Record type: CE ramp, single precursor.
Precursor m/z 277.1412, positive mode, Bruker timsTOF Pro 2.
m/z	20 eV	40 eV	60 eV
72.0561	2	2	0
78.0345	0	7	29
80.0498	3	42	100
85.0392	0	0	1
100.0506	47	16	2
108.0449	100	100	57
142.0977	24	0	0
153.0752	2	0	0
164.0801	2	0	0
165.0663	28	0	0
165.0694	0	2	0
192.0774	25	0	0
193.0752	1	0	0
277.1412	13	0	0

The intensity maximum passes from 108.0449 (C6H6NO+) at low energy to 80.0498 (C5H6N+) at high energy.
Adduct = [M+H]+
Formula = C12H16N6O2
Smiles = c1(OC(C)C)ncccc1CNC(=O)Cn1cnnn1
